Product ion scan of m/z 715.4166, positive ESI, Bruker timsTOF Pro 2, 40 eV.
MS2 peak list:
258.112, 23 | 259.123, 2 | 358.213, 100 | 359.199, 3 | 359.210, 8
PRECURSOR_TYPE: [2M+H]+. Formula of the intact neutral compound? C20H27N3O3. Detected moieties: amide; methoxy; tertiary amine; benzene ring; piperazine; furan. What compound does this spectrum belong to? 5-(methoxymethyl)-N-({4-[(4-methylpiperazin-1-yl)methyl]phenyl}methyl)furan-2-carboxamide. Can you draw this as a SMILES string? o1c(COC)ccc1C(=O)NCc1ccc(CN2CCN(C)CC2)cc1.
